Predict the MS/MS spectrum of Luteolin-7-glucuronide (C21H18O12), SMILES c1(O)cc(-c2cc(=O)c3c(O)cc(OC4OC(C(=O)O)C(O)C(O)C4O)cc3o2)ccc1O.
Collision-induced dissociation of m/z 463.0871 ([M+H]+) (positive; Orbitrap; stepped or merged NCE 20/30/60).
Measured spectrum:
W <5%: [135.0442 463.0876]
M 5-30%: [153.0184]
S >30%: [287.0554]
